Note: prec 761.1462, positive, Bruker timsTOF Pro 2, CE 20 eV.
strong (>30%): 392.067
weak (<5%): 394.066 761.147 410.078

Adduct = [2M+Na]+
Formula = C18H15N3O4S
